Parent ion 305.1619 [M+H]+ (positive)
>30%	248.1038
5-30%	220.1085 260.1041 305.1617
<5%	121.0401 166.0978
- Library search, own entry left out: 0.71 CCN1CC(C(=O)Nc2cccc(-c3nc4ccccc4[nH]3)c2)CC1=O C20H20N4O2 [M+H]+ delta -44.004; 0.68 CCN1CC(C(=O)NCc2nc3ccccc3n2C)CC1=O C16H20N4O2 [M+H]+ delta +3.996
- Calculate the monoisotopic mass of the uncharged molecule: 304.1535
- Which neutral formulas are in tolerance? C14H25ClN2O3 (-2.5 ppm), C15H20N4O3 (+3.6 ppm), C12H24ClF3N2O (+5.6 ppm), C10H21ClN8O (+6.4 ppm), C14H24O7 (+8.0 ppm); 22 CHNOPSFCl formulas within 10 ppm
- Elemental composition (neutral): C15H20N4O3
- Report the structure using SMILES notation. CCN1CC(C(=O)Nc2ccc(C(=O)N(C)C)cn2)CC1=O
- Compound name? 6-(1-ethyl-5-oxopyrrolidine-3-amido)-N,N-dimethylpyridine-3-carboxamide
- Instrument: Bruker timsTOF Pro 2
- Energy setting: 20 eV
- CCS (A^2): 252.2
